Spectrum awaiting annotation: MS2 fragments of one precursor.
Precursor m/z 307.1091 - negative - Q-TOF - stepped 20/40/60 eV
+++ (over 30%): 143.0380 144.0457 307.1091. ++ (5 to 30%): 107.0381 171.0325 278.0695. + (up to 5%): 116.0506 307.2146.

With [M-H]- as the ion type, we get M = 307.1091 + 1.0073 = 308.1164.
Formula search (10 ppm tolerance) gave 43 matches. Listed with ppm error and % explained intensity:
C18H16N2O3 +0.9 ppm, 100%
C11H16N8OS -1.3 ppm, 100%
C8H14F2N8O3 +2.2 ppm, 100%
C15H17FN2O4 -2.8 ppm, 100%
C13H17ClN6O +3.7 ppm, 100%
Rather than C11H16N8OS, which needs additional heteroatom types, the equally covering C18H16N2O3 is selected (+0.9 ppm, RDBE 12).
Fragment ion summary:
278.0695 C16H10N2O3-, loss of C2H5
171.0325 C10H5NO2-, loss of C8H10NO
144.0457 C9H6NO-, loss of C9H9NO2
143.0380 C9H5NO-, loss of C9H10NO2
107.0381 C6H5NO-, loss of C12H10NO2
Fragments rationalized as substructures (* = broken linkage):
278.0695 *Oc1ccc(NC(=O)c2c[nH]c(=O)c3ccccc23)cc1
171.0325 *C(=O)c1c[nH]c(=O)c2ccccc12
144.0457 *c1c[nH]c(=O)c2ccccc12
143.0380 *c1c[nH]c(=O)c2ccccc12
The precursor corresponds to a C18H16N2O3 species with structure CCOc1ccc(NC(=O)c2c[nH]c(=O)c3ccccc23)cc1.
